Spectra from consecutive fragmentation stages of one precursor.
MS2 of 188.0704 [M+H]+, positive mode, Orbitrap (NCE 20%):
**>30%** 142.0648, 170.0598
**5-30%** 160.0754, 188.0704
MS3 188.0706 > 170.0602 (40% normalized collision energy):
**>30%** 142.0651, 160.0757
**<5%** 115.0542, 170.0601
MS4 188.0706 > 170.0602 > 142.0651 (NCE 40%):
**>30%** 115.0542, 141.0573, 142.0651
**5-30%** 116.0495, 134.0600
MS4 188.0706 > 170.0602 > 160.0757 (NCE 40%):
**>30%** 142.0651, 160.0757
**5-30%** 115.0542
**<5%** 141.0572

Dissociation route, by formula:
C11H10NO2+ -(H2O)-> C11H8NO+ -(CO)-> C10H8N+
formula	C11H9NO2
name	Quinolin-8-yl-acetic acid
smiles	C(C(=O)O)c1cccc2cccnc12
